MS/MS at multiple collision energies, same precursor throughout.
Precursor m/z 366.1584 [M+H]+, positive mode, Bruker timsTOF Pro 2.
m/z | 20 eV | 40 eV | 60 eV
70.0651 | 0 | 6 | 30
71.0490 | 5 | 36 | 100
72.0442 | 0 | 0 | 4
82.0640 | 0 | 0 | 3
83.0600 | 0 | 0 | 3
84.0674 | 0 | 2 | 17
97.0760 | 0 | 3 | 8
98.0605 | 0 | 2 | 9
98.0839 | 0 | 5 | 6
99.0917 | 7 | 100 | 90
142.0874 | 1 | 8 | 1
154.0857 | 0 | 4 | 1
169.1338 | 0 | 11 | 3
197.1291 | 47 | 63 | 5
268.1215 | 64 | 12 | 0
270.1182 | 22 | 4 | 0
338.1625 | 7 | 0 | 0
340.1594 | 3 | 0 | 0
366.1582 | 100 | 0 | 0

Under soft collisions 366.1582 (C18H25ClN3O3+) leads; under hard collisions 71.0490 (C4H7O+) leads.
1. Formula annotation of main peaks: 268.1215 C13H19ClN3O+, 197.1291 C10H17N2O2+, 169.1338 C9H17N2O+, 99.0917 C5H11N2+, 84.0674 C4H8N2+, 71.0490 C4H7O+, 70.0651 C4H8N+
2. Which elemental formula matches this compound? C18H24ClN3O3
3. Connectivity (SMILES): C1CN(CC(=O)Nc2cc(Cl)ccc2C)CCN1C(=O)C1CCCO1
